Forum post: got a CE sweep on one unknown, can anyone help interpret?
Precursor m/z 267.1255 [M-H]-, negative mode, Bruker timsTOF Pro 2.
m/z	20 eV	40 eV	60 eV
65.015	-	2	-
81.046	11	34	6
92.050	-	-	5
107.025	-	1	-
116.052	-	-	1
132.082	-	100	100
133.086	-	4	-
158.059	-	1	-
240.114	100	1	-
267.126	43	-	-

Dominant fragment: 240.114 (C14H14N3O-) at low energy, 132.082 (C9H10N-) at high energy.
Which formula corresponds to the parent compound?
C15H16N4O
Which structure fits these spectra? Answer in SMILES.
Cn1cc(C(=O)Nc2ccc(C(C)(C)C#N)cc2)cn1
